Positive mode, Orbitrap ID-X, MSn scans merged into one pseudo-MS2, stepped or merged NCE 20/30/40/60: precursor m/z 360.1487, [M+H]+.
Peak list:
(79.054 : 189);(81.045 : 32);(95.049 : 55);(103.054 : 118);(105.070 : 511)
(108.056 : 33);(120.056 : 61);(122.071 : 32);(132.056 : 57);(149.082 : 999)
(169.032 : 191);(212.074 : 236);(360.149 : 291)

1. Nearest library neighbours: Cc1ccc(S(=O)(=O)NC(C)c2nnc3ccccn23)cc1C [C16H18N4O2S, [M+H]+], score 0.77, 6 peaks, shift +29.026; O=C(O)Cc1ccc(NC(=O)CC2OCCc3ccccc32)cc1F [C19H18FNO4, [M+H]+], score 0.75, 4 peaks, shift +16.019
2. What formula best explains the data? C17H21N5O2S
3. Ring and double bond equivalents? 10
4. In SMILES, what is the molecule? CN(C)S(=O)(=O)c1cccc(C(C)Nc2nccn3nc(C)cc23)c1
